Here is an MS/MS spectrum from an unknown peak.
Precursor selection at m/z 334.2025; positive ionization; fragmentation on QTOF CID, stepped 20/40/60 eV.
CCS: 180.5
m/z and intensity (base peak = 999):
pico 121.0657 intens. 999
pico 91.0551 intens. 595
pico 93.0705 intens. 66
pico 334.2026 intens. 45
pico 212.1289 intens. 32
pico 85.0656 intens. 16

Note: [M+H]+ assumed; M = 334.2025 - 1.0073 = 333.1952 Da.
Mass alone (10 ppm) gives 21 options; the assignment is C19H27NO4, error +3.6 ppm, RDBE 7.
Can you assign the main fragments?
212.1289 C11H18NO3+, loss of C8H10O
121.0657 C8H9O+, loss of C11H19NO3
93.0705 C7H9+, loss of C12H19NO4
91.0551 C7H7+, loss of C12H21NO4; benzyl/tropylium
Cleaved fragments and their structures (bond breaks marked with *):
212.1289 *OC1CCN(C(=O)C2OCCC2C)CC1
121.0657 *Cc1ccccc1OC
93.0705 *Cc1ccccc1*
91.0551 *Cc1ccccc1*
It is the C19H27NO4 compound drawn as COc1ccccc1COC1CCN(C(=O)C2OCCC2C)CC1.
